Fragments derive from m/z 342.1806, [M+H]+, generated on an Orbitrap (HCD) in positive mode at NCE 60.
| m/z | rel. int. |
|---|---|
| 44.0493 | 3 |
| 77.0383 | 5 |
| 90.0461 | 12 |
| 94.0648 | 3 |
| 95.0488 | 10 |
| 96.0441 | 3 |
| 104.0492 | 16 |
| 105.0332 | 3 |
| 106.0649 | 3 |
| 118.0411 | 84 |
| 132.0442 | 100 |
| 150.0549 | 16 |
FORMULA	C19H23N3O3
CLASS	N-phenylureas
SMILES	CCCCN(Cc1ccc(C(=O)NO)cc1)C(=O)Nc1ccccc1
NAME	Nexturastat A
